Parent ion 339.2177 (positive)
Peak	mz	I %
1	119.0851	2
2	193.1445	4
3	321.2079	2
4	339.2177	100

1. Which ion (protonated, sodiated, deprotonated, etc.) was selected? [M+H]+
2. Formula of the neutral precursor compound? C20H26N4O
3. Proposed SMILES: n1c(C)cc(CNC(=O)C(CC)c2ccccc2)nc1N1CCCC1
4. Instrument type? Orbitrap ID-X
5. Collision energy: 20% (normalized)
